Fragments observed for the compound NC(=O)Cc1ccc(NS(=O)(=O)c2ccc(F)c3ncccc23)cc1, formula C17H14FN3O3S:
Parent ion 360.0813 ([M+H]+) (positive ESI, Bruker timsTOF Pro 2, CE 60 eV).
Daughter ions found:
mass/charge: 147.049 146.041 106.066 127.043 126.035 120.038 77.039
rel_int: 1.00 0.30 0.28 0.25 0.07 0.04 0.02
Collision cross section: 169.5
